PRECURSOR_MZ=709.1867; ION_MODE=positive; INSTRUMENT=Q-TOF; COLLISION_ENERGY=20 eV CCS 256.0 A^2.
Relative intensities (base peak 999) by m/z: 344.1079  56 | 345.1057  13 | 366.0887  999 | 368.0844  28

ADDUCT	[2M+Na]+
NEUTRAL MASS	343.0991
FORMULA	C17H17N3O3S
